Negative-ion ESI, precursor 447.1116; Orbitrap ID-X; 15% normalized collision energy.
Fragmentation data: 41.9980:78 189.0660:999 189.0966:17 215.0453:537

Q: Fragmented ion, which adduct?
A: [M+Cl]-
Q: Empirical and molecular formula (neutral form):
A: C25H20N2O4
Q: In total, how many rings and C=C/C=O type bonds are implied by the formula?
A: 17
Q: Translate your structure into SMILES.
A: N#Cc1ccc(C(CC(=O)O)NC(=O)OCC2c3ccccc3-c3ccccc32)cc1
